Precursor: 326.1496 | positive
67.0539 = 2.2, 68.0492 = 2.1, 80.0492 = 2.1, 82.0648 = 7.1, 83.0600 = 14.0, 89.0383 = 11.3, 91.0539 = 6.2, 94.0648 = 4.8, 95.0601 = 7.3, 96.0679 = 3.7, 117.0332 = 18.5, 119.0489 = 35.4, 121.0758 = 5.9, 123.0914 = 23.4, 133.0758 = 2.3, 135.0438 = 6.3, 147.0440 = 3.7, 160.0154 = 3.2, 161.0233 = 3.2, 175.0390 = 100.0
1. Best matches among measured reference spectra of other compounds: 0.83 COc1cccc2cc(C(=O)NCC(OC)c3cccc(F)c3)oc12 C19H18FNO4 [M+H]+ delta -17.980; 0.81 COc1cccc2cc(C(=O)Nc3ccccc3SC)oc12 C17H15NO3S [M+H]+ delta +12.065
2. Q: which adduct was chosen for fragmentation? [M+H]+
3. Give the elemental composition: C18H19N3O3
4. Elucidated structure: COc1cccc2cc(C(=O)N3CC(Cn4ccnc4C)C3)oc12
5. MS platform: Orbitrap ID-X
6. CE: NCE 60
